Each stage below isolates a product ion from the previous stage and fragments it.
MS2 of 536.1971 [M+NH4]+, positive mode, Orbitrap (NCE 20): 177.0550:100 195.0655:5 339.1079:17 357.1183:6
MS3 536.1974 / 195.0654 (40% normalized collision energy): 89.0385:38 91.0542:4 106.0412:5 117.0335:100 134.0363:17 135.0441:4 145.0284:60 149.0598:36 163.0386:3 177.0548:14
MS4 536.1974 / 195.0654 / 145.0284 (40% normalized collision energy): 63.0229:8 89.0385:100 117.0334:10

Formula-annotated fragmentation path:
C22H34NO14+, minus C12H23NO10 gives C10H11O4+, minus CH6O2 gives C9H5O2+
Chemical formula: C22H30O14. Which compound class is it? Phenylpropanoids and polyketides > Cinnamic acids and derivatives > Hydroxycinnamic acids and derivatives. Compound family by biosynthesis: Shikimates and Phenylpropanoids > Phenylpropanoids (C6-C3) > Cinnamic acids and derivatives. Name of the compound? Arillatose B. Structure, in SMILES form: COc1cc(C=CC(=O)OCC2OC(OC3(CO)OC(CO)C(O)C3O)C(O)C(O)C2O)ccc1O.
